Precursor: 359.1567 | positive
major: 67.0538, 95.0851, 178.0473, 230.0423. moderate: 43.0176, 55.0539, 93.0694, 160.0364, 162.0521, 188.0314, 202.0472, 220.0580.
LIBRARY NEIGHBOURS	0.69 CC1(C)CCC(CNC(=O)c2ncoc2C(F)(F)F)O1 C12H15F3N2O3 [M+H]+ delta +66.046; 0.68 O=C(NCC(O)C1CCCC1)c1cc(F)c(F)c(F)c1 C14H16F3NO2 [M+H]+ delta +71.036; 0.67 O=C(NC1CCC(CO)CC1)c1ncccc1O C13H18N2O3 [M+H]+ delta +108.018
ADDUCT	[M+H]+
FORMULA	C17H21F3N2O3
FRAGMENTS	230.0423 C10H7F3NO2+, 202.0472 C9H7F3NO+, 188.0314 C8H5F3NO+, 162.0521 C7H7F3N+, 160.0364 C7H5F3N+, 95.0851 C7H11+, 67.0538 C5H7+, 55.0539 C4H7+
RDBE	7
GROUPS	amide, alcohol, benzene ring, trifluoromethyl
SMILES	CC(=O)Nc1cc(C(=O)NC2CCC(CO)CC2)cc(C(F)(F)F)c1
INSTRUMENT	Orbitrap ID-X
COLLISION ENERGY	NCE 60
